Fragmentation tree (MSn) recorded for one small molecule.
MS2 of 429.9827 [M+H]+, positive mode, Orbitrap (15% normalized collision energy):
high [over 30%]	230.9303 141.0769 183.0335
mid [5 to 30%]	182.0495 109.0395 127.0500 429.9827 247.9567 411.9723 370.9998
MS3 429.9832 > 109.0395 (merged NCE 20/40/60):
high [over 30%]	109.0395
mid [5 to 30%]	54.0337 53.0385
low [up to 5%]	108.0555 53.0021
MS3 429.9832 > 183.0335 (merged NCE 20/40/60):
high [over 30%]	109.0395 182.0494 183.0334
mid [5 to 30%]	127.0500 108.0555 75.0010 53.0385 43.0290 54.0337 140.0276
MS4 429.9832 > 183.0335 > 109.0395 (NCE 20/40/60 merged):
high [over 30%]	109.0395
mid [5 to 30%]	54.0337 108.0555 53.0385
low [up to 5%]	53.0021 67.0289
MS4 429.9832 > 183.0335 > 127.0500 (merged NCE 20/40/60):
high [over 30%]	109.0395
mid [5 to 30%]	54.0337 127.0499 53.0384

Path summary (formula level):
C13H13IN5O2S+ -(C8H8IN3OS)-> C5H5N2O+
C13H13IN5O2S+ -(C7H6INO)-> C6H7N4OS+ -(CH2N2S)-> C5H5N2O+
1. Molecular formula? C13H12IN5O2S
2. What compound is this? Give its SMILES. [nH]1nc(C(=O)NNC(=S)NC(=O)c2ccccc2I)cc1C
